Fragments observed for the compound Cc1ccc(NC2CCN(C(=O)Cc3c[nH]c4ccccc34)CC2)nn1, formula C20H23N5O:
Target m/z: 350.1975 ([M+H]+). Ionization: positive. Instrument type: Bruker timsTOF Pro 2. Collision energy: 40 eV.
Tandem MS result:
82.0653 4 C5H8N+
84.0808 26 C5H10N+
110.0714 38 C5H8N3+
112.0866 3
130.0656 100 C9H8N+
158.0608 13 C10H8NO+
176.1188 7 C10H14N3+
193.1455 21 C10H17N4+
